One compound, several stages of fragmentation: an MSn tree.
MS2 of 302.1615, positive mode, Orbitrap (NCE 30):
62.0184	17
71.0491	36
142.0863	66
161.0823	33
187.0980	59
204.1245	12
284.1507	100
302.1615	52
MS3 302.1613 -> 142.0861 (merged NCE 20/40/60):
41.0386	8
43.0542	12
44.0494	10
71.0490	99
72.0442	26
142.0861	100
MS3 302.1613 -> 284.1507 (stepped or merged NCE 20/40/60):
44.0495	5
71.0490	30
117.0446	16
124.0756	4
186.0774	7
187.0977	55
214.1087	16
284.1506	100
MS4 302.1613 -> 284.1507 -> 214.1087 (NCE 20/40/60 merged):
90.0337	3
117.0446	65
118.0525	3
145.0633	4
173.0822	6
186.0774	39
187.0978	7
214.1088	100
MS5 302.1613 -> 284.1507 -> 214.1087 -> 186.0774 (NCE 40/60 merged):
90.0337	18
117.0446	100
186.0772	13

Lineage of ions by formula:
C15H20N5O2+ -(C8H8N4)-> C7H12NO2+
C15H20N5O2+ -(H2O)-> C15H18N5O+ -(C4H6O)-> C11H12N5+ -(C2H4)-> C9H8N5+
ADDUCT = [M+H]+
FORMULA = C15H19N5O2
SMILES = O=C(NCCNc1cc(-n2cccc2)ncn1)C1CCCO1
